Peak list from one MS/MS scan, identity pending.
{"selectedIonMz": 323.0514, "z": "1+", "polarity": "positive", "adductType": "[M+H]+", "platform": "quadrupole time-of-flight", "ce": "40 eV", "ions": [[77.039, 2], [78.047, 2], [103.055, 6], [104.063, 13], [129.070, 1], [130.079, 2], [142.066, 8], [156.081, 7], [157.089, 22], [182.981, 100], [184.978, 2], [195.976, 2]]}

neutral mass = 322.0429
fragments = 182.981 C8H8Br+, 104.063 C8H8+, 103.055 C8H7+
formula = C13H15BrN4O
smiles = C(c1cccc(C)c1Br)n1cc(CNC(C)=O)nn1
name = N-({1-[(2-bromo-3-methylphenyl)methyl]-1H-1,2,3-triazol-4-yl}methyl)acetamide
